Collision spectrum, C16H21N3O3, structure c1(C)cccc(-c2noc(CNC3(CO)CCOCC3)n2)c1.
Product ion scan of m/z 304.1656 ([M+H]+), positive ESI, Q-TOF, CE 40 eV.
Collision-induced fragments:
high (>30%): [100.0761 [C5H10NO+],133.0765 [C8H9N2+]]
mid (5-30%): [91.0547 [C7H7+],97.0652 [C6H9O+],144.1021 [C7H14NO2+],161.0719 [C9H9N2O+],190.0981 [C10H12N3O+]]
low (<5%): [67.0540 [C5H7+],77.0387 [C6H5+],82.0653 [C5H8N+],115.0762 [C6H11O2+],118.0650,145.0759 [C9H9N2+]]
Ion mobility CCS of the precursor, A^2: 179.0
